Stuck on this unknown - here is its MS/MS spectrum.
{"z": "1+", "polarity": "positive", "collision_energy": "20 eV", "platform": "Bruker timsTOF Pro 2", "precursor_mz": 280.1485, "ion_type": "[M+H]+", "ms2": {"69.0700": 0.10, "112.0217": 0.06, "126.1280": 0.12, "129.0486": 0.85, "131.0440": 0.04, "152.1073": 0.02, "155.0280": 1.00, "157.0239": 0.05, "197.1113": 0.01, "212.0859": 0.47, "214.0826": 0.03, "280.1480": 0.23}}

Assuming [M+H]+, subtracting the adduct gives 280.1485 - 1.0073 = 279.1412 Da for the neutral.
A 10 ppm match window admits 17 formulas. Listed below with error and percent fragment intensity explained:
C14H21N3OS +2.5 ppm, 97%
C9H16F3N7 -2.5 ppm, 61%
C13H23ClFNO2 +3.9 ppm, 62%
C12H23FNO3P +4.5 ppm, 93%
C7H18FN9S +8.0 ppm, 56%
Alternative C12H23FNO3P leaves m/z 112.0217 unexplained; C14H21N3OS annotates it as C5H6NS+.
Most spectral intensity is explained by C14H21N3OS; it sits at +2.5 ppm with RDBE 6.
The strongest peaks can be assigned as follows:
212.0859 C9H14N3OS+, loss of C5H8
155.0280 C6H7N2OS+, loss of C8H15N
129.0486 C5H9N2S+, loss of C9H13NO
126.1280 C8H16N+, loss of C6H6N2OS
112.0217 C5H6NS+, loss of C9H16N2O
69.0700 C5H9+, loss of C9H13N3OS
Fragment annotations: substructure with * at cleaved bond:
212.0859 *N(C(=O)NCCc1cscn1)C1CC1
155.0280 *C(=O)NCCc1cscn1
129.0486 *NCCc1cscn1
126.1280 *N(C1CC1)C(C)C1CC1
Best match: CC(C1CC1)N(C(=O)NCCc1cscn1)C1CC1 [C14H21N3OS]
